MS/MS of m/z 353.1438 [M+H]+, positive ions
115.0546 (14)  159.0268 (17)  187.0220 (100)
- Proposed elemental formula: C19H20N4OS
- Write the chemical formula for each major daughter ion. 187.0220 C11H7OS+, 159.0268 C10H7S+
- Inferred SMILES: O=C(c1sccc1-c1ccccc1)N1CCC(Cn2ccnn2)CC1
- Instrument: Bruker timsTOF Pro 2
- Energy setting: 40 eV
- Collision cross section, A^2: 176.6
